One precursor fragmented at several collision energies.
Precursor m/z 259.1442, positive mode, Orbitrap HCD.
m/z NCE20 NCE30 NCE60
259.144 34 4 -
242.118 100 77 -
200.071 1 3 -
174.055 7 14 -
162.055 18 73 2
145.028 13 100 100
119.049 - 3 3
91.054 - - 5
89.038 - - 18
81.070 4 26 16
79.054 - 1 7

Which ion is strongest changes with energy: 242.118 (C15H16NO2+) at the low end, 145.028 (C9H5O2+) at the high end.
{"adduct": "[M+H]+", "fragments": "242.118 C15H16NO2+, 174.055 C10H8NO2+, 162.055 C9H8NO2+, 145.028 C9H5O2+, 89.038 C7H5+, 81.070 C6H9+", "formula": "C15H18N2O2", "smiles": "NCC1CCCC1NC(=O)c1cc2ccccc2o1"}
